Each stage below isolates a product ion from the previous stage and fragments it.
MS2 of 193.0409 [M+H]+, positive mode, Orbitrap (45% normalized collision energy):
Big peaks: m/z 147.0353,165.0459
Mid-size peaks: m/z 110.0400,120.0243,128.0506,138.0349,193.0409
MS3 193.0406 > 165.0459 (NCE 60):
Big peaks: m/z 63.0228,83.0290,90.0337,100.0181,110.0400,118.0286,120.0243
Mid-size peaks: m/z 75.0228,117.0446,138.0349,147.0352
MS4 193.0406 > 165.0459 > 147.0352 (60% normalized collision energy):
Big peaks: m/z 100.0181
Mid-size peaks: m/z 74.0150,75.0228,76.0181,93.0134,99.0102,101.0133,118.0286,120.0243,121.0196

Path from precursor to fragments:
C9H6FN2O2+ -(CO)-> C8H6FN2O+ -(H2O)-> C8H4FN2+
- Deduce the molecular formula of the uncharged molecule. C9H5FN2O2
- Molecular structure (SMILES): O=C(O)c1ccnc2cc(F)cnc12
